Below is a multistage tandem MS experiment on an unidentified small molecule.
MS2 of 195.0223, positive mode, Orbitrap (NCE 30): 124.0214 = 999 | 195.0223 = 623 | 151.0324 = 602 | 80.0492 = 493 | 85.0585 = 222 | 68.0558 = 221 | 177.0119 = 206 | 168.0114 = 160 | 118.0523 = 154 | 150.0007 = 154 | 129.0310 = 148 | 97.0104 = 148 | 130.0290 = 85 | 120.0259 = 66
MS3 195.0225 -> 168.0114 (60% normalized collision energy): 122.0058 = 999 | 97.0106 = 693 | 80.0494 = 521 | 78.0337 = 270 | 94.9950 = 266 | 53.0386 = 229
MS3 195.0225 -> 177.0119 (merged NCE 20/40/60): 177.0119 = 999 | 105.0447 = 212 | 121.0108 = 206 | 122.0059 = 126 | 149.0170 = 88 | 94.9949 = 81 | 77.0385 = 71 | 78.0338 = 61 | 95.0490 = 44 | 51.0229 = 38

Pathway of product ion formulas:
C8H7N2O2S+ -(CHN)-> C7H6NO2S+
C8H7N2O2S+ -(H2O)-> C8H5N2OS+
Question: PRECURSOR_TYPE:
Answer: [M+H]+
Question: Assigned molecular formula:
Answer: C8H6N2O2S
Question: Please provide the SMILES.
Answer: O=C(O)c1ccc(-c2cn[nH]c2)s1
